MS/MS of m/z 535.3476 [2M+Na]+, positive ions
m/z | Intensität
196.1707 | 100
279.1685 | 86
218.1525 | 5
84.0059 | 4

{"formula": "C13H24N2O3", "groups": "amide, carbamate", "smiles": "CC1CC(C(=O)NCCOC(N)=O)CC(C)(C)C1", "instrument": "Bruker timsTOF Pro 2", "collision_energy": "60 eV", "ccs": "233.6"}
